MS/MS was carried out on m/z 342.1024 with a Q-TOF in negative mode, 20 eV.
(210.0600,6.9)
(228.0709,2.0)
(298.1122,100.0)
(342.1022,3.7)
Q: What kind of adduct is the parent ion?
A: [M-H]-
Q: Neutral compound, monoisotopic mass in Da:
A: 343.1090
Q: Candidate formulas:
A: C13H21ClF3N3S (0.0 ppm), C11H18ClN9S (+0.7 ppm), C15H21NO6S (+2.1 ppm), C23H18ClN (-9.0 ppm); 69 CHNOPSFCl formulas within 10 ppm
Q: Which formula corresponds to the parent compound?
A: C15H21NO6S
Q: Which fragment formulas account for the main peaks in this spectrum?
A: 298.1122 C14H20NO4S-, 210.0600 C10H12NO2S-
Q: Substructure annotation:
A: carboxylic acid; sulfonamide; benzene ring
Q: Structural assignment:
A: Cc1cccc(S(=O)(=O)NC(C)COC2CCOC2)c1C(=O)O
